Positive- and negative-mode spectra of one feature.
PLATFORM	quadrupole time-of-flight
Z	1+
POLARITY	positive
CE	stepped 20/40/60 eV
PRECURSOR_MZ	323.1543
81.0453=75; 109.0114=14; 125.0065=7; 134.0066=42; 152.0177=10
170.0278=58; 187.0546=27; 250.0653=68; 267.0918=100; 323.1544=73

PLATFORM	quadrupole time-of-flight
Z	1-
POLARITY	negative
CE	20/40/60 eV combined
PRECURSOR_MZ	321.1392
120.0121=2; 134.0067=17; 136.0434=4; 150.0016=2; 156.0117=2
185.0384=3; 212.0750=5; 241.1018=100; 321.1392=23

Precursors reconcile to 322.1470 from 323.1543 as [M+H]+; 322.1465 from 321.1392 as [M-H]-.
{"formula": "C15H22N4O2S", "fragments": "from the [M+H]+ precursor, 267.0918 C11H15N4O2S+; 250.0653 C11H12N3O2S+; 170.0278 C7H8NO2S+; 134.0066 C7H4NS+; 81.0453 C4H5N2+", "smiles": "CC(C)(C)NS(=O)(=O)c1ccccc1CNCc1cc[nH]n1", "name": "N-tert-butyl-2-({[(1H-pyrazol-3-yl)methyl]amino}methyl)benzene-1-sulfonamide"}
